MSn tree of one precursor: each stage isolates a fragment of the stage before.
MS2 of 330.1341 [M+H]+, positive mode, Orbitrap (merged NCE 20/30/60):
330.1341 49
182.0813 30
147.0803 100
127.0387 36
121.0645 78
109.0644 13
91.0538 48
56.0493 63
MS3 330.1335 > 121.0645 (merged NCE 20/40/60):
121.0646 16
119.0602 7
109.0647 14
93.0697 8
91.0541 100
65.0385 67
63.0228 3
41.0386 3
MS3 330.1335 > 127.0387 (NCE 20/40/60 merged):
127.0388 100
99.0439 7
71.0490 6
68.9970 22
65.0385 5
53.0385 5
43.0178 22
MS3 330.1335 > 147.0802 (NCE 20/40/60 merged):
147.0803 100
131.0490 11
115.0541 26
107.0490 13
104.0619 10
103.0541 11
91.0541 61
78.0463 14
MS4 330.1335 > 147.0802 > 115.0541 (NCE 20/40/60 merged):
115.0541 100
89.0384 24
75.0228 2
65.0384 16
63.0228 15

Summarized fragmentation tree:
C18H20NO5+ -(C10H11NO4)-> C8H9O+
C18H20NO5+ -(C12H13NO2)-> C6H7O3+
Question: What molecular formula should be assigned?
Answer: C18H19NO5
Question: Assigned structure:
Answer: O=C(Cc1ccccc1OC)N1CC(Oc2cc(C)oc(=O)c2)C1
